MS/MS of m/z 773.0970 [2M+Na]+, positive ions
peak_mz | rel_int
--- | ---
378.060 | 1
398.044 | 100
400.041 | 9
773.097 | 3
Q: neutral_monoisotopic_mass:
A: 375.0543
Q: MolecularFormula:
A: C15H18ClNO6S
Q: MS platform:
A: Bruker timsTOF Pro 2
Q: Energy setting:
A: 20 eV
Q: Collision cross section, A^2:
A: 263.6
